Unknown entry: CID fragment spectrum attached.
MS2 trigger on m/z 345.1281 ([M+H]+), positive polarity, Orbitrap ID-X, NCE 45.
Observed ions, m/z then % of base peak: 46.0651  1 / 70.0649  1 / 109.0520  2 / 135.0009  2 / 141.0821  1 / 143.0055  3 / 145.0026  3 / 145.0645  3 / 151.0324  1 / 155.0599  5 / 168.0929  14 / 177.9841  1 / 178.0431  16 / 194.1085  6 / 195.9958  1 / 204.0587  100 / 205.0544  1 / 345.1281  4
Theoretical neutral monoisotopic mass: 344.1219. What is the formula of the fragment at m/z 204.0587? C10H10N3S+. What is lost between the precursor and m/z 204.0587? C6H8FN3. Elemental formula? C16H17FN6S. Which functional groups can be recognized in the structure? aniline nitrogen; piperazine; thiophene; pyrimidine; aryl fluoride. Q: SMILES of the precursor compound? Cc1nc(C)c(F)c(N2CCN(c3ncnc4sccc34)CC2)n1.
